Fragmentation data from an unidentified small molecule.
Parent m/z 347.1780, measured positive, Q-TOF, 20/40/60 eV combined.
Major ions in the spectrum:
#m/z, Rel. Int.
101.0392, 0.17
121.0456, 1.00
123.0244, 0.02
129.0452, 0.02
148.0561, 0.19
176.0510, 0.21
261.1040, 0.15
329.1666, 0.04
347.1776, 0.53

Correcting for [M+H]+, the parent compound comes out at 347.1780 - 1.0073 = 346.1707 Da.
Against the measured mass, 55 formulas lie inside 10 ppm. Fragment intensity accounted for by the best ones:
C12H23FN8OS +2.2 ppm, 87%
C17H20F2N6 -3.0 ppm, 76%
C19H23FN2O3 +4.2 ppm, 100%
C17H25F3N2S +4.8 ppm, 75%
C14H21F3N6O -6.3 ppm, 76%
Going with C19H23FN2O3 here - most fragments fit it, +4.2 ppm off, RDBE 9.
Assigned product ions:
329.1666 C19H22FN2O2+, loss of water (H2O)
261.1040 C14H14FN2O2+, loss of C5H10O
176.0510 C10H7FNO+, loss of C9H17NO2
148.0561 C9H7FN+, loss of C10H17NO3
The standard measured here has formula C19H23FN2O3 and structure OC1CCCC1C1COCCN1Cc1coc(-c2ccc(F)cc2)n1.
